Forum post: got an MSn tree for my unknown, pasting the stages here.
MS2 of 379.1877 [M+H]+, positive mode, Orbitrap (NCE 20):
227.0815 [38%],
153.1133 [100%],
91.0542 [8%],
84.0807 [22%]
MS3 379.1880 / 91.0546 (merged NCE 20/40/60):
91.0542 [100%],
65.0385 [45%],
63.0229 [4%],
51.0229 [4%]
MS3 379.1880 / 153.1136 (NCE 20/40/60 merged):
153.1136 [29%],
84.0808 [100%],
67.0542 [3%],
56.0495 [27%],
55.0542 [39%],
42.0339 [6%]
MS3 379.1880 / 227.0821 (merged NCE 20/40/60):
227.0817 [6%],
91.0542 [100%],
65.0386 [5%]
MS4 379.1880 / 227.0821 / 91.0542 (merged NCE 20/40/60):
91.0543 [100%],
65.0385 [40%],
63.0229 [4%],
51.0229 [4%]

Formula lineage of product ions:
C20H23N6O2+, minus C13H16N6O2 gives C7H7+
C20H23N6O2+, minus C13H10N2O2 gives C7H13N4+
C20H23N6O2+, minus C7H12N4 gives C13H11N2O2+, minus C6H4N2O2 gives C7H7+
1. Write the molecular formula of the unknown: C20H22N6O2
2. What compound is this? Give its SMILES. O=C(Nc1cccn(Cc2ccccc2)c1=O)N1CCC(n2ccnn2)CC1
